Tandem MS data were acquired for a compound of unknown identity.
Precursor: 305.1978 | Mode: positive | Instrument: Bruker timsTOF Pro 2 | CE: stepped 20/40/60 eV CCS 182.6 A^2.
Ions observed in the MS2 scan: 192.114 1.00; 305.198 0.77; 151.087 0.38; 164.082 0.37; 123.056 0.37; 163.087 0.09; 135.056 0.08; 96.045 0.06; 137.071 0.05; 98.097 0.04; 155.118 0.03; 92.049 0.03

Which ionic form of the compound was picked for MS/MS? [M+H]+
Which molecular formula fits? C16H24N4O2
Output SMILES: CCOc1ncnc2c1CN(CC(=O)NC1CCCC1)CC2
